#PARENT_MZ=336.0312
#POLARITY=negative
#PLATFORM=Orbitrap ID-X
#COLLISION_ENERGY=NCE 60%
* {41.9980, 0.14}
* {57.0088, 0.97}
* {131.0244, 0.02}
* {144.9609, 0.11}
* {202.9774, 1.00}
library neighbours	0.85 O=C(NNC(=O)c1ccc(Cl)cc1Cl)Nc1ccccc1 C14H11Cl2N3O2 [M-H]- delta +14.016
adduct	[M-H]-
neutral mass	337.0385
candidate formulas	C15H13Cl2N3O2 (0.0 ppm), C14H4F5N5 (-0.6 ppm), C19H12FNS2 (-3.1 ppm); 51 CHNOPSFCl formulas within 5 ppm
formula	C15H13Cl2N3O2
precursor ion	C15H12Cl2N3O2-
fragments	57.0088 CHN2O-; 41.9980 CNO-
smiles	Cc1cccc(NC(=O)NNC(=O)c2ccc(Cl)c(Cl)c2)c1
